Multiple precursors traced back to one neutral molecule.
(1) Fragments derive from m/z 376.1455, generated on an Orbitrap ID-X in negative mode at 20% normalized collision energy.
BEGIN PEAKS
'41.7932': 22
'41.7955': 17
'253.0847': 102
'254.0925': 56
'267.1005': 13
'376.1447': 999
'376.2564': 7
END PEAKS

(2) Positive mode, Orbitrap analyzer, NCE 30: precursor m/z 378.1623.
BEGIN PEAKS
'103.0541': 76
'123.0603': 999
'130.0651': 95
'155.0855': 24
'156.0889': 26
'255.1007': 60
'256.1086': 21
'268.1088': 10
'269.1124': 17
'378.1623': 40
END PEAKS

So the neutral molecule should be 377.1528 from 376.1455 as [M-H]-, 377.1550 from 378.1623 as [M+H]+.
Formula: C22H20FN3O2
Fragments: from the [M-H]- precursor, 254.0925 C14H12N3O2-; 253.0847 C14H11N3O2-
Smiles: Cc1[nH]c2ccccc2c1C1=C(NCCc2ccc(F)cc2)C(=O)N(C)C1=O
Name: IM-12
